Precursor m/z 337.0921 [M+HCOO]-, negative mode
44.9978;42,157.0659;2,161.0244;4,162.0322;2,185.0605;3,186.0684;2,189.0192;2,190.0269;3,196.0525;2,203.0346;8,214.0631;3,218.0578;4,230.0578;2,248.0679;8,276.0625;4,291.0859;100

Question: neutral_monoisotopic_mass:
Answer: 292.0947
Question: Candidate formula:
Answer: C15H16O6
Question: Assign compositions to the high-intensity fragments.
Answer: 291.0859 C15H15O6-, 276.0625 C14H12O6-, 248.0679 C13H12O5-, 203.0346 C11H7O4-, 44.9978 CHO2-
Question: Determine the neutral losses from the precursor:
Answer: CH2O2 (formic acid from the adduct) to 291.0859
Question: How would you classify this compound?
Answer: Benzopyrans / 2-benzopyrans
Question: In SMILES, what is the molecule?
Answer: COc1cc(O)c2c(c1)C1=CC(O)C(O)CC1(C)OC2=O
Question: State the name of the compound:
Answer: Altenuene
Question: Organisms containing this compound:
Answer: Alternaria alternata, Alternaria tenuis, Alternaria mali
Question: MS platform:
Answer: Orbitrap ID-X, MSn scans merged into one pseudo-MS2
Question: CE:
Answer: stepped or merged NCE 15/20/40/60
